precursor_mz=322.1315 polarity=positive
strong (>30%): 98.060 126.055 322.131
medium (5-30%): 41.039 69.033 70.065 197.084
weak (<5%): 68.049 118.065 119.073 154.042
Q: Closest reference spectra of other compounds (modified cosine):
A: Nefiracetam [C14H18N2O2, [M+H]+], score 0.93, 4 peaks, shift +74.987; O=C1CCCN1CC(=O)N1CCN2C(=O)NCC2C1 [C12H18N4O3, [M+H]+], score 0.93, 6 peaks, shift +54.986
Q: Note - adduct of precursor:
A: [M+H]+
Q: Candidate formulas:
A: C16H20ClN3O2 (-0.6 ppm), C14H16FN5O3 (+1.6 ppm), C11H17F2N5O4 (-2.0 ppm), C11H21Cl2N7 (+2.1 ppm), C14H24FNO2S2 (+3.0 ppm); 20 CHNOPSFCl formulas within 5 ppm
Q: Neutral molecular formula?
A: C16H20ClN3O2
Q: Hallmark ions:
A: 70.065 = pyrrolinium (proline/pyrrolidine immonium)
Q: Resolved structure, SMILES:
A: O=C(CN1CCCC1=O)N1CCN(c2cccc(Cl)c2)CC1
Q: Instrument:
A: Orbitrap ID-X, MSn scans merged into one pseudo-MS2
Q: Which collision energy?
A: merged NCE 15/20/40/60
